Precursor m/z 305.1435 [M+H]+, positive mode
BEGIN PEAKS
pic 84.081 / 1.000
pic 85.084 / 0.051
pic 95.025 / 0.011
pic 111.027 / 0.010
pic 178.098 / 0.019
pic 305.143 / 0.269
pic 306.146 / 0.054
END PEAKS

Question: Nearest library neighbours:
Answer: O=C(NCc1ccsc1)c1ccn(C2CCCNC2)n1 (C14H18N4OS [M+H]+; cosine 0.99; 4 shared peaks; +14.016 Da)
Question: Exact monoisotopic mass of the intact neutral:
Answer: 304.1358
Question: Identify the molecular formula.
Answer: C15H20N4OS
Question: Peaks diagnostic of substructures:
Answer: 84.081 = tetrahydropyridinium (piperidine type)
Question: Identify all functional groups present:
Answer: amide, secondary amine, piperidine, thiophene, pyrazole
Question: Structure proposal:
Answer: N(CCc1cccs1)C(=O)c1ccn(C2CCCNC2)n1
Question: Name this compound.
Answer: 1-(piperidin-3-yl)-N-[2-(thiophen-2-yl)ethyl]-1H-pyrazole-3-carboxamide
Question: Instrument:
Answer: Bruker timsTOF Pro 2
Question: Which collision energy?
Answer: stepped 20/40/60 eV
Question: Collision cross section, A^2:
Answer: 176.9
